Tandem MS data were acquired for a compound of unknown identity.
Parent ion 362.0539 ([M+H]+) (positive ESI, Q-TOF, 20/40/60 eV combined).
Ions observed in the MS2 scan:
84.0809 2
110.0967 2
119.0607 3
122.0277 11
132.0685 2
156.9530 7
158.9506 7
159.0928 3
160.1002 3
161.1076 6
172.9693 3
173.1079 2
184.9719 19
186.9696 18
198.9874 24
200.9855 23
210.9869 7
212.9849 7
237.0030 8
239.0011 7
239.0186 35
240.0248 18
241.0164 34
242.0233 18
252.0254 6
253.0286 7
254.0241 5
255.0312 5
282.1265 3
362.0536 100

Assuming [M+H]+, subtracting the adduct gives 362.0539 - 1.0073 = 361.0466 Da for the neutral.
The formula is C13H20BrN3O2S (+1.8 ppm, RDBE 5).
My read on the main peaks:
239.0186 C10H12BrN2+, loss of C3H9NO2S
237.0030 C10H10BrN2+, loss of C3H11NO2S
210.9869 C8H8BrN2+, loss of C5H13NO2S
198.9874 C7H8BrN2+, loss of C6H13NO2S
184.9719 C6H6BrN2+, loss of C7H15NO2S
156.9530 C5H4BrN+, loss of C8H17N2O2S
122.0277 C3H8NO2S+, loss of C10H13BrN2
Possible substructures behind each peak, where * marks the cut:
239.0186 *C1CCCN(c2cncc(Br)c2)C1
237.0030 *C1CCCN(c2cncc(Br)c2)C1
156.9530 *c1cncc(Br)c1
122.0277 *CN(C)S(C)(=O)=O
Our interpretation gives N-{[1-(5-bromopyridin-3-yl)piperidin-3-yl]methyl}-N-methylmethanesulfonamide (C13H20BrN3O2S): CN(CC1CCCN(c2cncc(Br)c2)C1)S(C)(=O)=O
